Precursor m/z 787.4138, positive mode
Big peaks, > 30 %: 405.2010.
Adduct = [2M+Na]+
Formula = C20H26N6O2
Fragments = 405.2010 C20H26N6NaO2+
Instrument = Bruker timsTOF Pro 2
Collision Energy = 20 eV
Ccs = 278.1
